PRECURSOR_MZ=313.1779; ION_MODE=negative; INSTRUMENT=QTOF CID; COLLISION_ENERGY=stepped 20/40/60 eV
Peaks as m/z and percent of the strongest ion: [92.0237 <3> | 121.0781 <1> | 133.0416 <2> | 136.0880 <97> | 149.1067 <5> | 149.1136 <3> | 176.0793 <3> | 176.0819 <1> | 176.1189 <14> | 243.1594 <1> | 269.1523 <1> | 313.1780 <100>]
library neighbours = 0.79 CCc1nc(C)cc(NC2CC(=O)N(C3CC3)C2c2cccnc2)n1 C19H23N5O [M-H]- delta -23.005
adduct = [M-H]-
formula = C16H22N6O
precursor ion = C16H21N6O-
fragments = 176.1189 C10H14N3-; 149.1067 C9H13N2-; 136.0880 C7H10N3-
groups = lactam; pyrazole; pyrimidine
smiles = CC(C)c1nccc(NC2CCC(=O)NC2c2cnn(C)c2)n1
